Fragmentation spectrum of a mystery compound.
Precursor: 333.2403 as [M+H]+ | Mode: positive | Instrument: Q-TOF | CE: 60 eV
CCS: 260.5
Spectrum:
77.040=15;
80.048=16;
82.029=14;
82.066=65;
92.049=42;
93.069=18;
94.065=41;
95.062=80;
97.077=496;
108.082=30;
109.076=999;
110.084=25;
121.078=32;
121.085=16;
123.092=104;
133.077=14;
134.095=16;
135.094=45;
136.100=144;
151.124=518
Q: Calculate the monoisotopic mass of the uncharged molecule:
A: 332.2325
Q: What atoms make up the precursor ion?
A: C17H29N6O+
Q: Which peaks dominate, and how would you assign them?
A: 151.124 C9H15N2+; 136.100 C8H12N2+; 97.077 C5H9N2+
Q: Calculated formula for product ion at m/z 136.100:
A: C8H12N2+
Q: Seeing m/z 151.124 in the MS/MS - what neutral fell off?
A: C8H14N4O
Q: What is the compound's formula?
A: C17H28N6O
Q: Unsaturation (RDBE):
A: 7
Q: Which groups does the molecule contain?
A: methoxy, tertiary amine, pyrrolidine, pyrazole
Q: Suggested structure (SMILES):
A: COC1CC(c2nncn2C)N(Cc2cn(C)nc2C(C)(C)C)C1
